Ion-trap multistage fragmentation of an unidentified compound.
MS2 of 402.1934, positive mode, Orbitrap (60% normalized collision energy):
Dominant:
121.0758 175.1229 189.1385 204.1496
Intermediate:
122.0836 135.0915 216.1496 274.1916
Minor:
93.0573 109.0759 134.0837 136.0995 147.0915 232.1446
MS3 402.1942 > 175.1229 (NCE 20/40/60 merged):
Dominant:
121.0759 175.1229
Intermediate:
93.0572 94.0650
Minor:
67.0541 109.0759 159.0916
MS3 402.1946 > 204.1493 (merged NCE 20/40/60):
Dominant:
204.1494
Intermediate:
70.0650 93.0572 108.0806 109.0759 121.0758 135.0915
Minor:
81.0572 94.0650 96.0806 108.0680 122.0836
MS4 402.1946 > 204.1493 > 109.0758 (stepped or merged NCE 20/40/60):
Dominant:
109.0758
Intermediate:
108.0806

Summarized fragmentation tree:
C22H29ClN3O2+ -(C11H14ClNO2)-> C11H15N2+
C22H29ClN3O2+ -(C10H11ClO2)-> C12H18N3+ -(C6H9N)-> C6H9N2+
ADDUCT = [M+H]+
FORMULA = C22H28ClN3O2
SMILES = c1cc(N2CCC(CNC(=O)C(C)(C)Oc3ccc(Cl)cc3)CC2)cc(C)n1
